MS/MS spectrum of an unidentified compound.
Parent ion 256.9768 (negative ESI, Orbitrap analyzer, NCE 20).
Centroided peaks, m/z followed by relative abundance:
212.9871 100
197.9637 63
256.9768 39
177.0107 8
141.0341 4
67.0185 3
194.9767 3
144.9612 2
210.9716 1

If [M-H]- is correct, the neutral compound is 256.9768 + 1.0073 = 257.9841 Da.
Candidates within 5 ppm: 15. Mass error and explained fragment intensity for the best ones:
C6H7FO8S -1.9 ppm, 93%
C10H8ClO4P -3.1 ppm, 100%
C11H8Cl2O3 -3.8 ppm, 100%
Candidate C11H8Cl2O3 preferred (-3.8 ppm, RDBE 7); candidates such as C10H8ClO4P achieve the same coverage only with more heteroatom kinds.
With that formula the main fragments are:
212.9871 C10H7Cl2O-, loss of carbon dioxide (CO2)
197.9637 C9H4Cl2O-, loss of C2H3O2
177.0107 C10H6ClO-, loss of CHClO2
141.0341 C10H5O-, loss of CH2Cl2O2
67.0185 C4H3O-, loss of C7H4Cl2O2
Matched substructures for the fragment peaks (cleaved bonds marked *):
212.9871 *C1CC1C(=O)c1ccc(Cl)c(Cl)c1
197.9637 *CC(*)C(=O)c1ccc(Cl)c(Cl)c1
This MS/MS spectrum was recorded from O=C(O)C1CC1C(=O)c1ccc(Cl)c(Cl)c1, which has the formula C11H8Cl2O3.
